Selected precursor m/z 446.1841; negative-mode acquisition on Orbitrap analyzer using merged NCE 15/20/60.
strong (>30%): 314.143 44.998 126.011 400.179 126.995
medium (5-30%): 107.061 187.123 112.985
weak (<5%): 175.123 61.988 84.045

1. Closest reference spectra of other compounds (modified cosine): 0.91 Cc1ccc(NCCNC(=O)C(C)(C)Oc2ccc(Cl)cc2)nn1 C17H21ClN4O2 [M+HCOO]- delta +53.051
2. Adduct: [M+HCOO]-
3. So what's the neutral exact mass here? 401.1870
4. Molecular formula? C22H28ClN3O2
5. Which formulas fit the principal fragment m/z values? 400.179 C22H27ClN3O2-, 314.143 C18H21ClN3-, 187.123 C12H15N2-, 126.995 C6H4ClO-, 107.061 C6H7N2-
6. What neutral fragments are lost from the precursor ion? CH2O2 (formic acid from the adduct) to 400.179
7. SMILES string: Cc1cc(N2CCC(CNC(=O)C(C)(C)Oc3ccc(Cl)cc3)CC2)ccn1
